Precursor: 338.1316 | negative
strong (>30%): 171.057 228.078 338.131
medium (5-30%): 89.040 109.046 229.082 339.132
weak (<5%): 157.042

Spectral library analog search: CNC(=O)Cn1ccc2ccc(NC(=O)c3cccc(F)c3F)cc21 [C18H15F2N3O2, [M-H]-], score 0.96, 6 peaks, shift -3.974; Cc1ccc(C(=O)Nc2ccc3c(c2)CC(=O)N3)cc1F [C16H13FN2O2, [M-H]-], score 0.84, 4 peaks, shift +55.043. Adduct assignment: [M-H]-. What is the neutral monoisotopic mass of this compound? 339.1383. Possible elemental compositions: C20H22NO2P (+0.2 ppm), C13H26ClN3O3S (+1.6 ppm), C19H18FN3O2 (+1.7 ppm), C16H19F2N3O3 (-1.7 ppm), C11H22FN5O4S (+3.6 ppm); 50 CHNOPSFCl formulas within 10 ppm. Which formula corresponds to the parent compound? C19H18FN3O2. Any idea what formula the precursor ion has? C19H17FN3O2-. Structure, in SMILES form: CNC(=O)Cn1ccc2ccc(NC(=O)c3cc(C)ccc3F)cc21. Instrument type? Bruker timsTOF Pro 2. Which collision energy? 20/40/60 eV combined. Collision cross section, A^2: 185.1.
